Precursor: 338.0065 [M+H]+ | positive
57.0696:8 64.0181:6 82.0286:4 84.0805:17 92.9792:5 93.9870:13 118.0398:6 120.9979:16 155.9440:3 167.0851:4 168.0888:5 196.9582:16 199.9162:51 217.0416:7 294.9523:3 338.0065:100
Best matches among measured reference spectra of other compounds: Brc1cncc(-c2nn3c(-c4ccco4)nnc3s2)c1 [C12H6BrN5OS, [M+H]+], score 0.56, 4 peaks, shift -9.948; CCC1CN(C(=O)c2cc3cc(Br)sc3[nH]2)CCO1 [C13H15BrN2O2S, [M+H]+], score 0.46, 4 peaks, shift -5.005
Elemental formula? C12H12BrN5S
What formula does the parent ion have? C12H13BrN5S+
Groups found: pyridine, aryl bromide
Best-matching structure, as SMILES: CC(C)Cc1nnc2sc(-c3cncc(Br)c3)nn12
MS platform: Orbitrap ID-X, MSn scans merged into one pseudo-MS2
Which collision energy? stepped or merged NCE 20/40/45/60
